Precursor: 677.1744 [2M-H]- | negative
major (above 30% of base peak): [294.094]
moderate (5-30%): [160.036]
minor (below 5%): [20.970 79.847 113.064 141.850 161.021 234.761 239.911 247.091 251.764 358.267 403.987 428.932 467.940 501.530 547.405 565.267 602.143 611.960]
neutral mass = 339.0907
formula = C19H14FNO4
precursor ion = C38H27F2N2O8-
fragments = 294.094 C18H13FNO2-
smiles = O=C(NC(C(=O)O)c1ccccc1)c1ccc(-c2ccc(F)cc2)o1
name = 2-{[5-(4-fluorophenyl)furan-2-yl]formamido}-2-phenylacetic acid
instrument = Bruker timsTOF Pro 2
collision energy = stepped 20/40/60 eV
ccs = 285.3
